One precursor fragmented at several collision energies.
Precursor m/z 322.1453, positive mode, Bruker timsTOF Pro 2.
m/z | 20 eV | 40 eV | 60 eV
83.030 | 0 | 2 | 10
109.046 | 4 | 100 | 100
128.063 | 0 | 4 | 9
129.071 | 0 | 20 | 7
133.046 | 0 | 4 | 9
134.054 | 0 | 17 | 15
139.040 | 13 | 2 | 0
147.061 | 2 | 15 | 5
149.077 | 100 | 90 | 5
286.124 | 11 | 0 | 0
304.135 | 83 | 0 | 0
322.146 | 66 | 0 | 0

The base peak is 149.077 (C10H10F+) when the collision energy is low and 109.046 (C7H6F+) when it is high.
1. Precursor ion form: [M+H]+
2. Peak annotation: 304.135 C17H19FNO3+; 286.124 C17H17FNO2+; 149.077 C10H10F+; 147.061 C10H8F+; 134.054 C9H7F+; 109.046 C7H6F+
3. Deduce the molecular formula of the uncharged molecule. C17H20FNO4
4. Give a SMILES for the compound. C(=O)(NC1CC(c2ccccc2F)C1)C1=CC(O)C(O)C(O)C1
